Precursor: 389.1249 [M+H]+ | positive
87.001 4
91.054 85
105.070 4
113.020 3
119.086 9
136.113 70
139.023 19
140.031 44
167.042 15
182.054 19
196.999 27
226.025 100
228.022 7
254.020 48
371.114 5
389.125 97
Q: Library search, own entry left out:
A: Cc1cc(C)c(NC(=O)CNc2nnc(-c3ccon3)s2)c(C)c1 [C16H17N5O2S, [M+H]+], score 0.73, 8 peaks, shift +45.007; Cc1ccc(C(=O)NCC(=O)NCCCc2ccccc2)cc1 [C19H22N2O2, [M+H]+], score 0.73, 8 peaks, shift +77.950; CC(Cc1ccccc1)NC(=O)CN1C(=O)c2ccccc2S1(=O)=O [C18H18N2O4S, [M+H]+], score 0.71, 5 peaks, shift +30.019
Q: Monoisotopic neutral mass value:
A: 388.1169
Q: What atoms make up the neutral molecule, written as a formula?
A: C19H18F2N4OS
Q: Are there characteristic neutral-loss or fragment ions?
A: 91.054 = benzyl/tropylium
Q: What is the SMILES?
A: O=C(CSc1n[nH]c(-c2cc(F)cc(F)c2)n1)NCCCc1ccccc1
Q: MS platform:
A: Bruker timsTOF Pro 2
Q: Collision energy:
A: stepped 20/40/60 eV
Q: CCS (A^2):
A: 192.0
